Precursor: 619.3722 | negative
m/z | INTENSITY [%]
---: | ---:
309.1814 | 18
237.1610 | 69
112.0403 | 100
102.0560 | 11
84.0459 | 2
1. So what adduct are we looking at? [2M-H]-
2. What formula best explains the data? C16H26N2O4
3. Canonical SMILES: CC1CCC(N2CC(C(=O)N(C)CCC(=O)O)CC2=O)CC1
4. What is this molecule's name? 3-{N-methyl-1-[1-(4-methylcyclohexyl)-5-oxopyrrolidin-3-yl]formamido}propanoic acid
5. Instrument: Bruker timsTOF Pro 2
6. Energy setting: 60 eV
7. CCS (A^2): 247.5
